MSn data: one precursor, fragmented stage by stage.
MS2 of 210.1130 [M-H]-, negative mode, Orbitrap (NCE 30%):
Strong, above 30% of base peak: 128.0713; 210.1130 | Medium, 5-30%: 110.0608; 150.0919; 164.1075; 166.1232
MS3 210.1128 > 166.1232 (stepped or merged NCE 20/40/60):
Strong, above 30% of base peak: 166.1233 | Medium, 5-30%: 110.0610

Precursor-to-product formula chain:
C11H16NO3- -(CO2)-> C10H16NO-
1. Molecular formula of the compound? C11H17NO3
2. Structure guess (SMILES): CC1CC1C(=O)N1CCCCC1C(=O)O
3. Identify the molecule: 1-(2-methylcyclopropanecarbonyl)piperidine-2-carboxylic acid
